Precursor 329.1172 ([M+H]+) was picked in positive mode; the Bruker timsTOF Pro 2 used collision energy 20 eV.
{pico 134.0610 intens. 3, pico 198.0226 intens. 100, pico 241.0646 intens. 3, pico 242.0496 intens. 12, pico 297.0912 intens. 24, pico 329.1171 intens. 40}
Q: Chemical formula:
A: C14H20N2O5S
Q: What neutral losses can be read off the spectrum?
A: CH4O (methanol) to 297.0912, C4H9NO (morpholine) to 242.0496
Q: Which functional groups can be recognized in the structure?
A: amide, methoxy, sulfonamide, benzene ring, morpholine
Q: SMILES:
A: CNS(=O)(=O)c1ccc(C(=O)N2CCOC(COC)C2)cc1
